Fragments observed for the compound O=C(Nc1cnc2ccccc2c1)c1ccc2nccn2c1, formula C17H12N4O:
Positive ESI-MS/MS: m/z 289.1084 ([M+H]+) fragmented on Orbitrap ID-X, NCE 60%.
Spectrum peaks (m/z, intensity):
96.044 | 39; 117.044 | 24; 118.052 | 94; 119.060 | 52; 135.055 | 100; 145.039 | 34; 145.076 | 64; 171.055 | 41
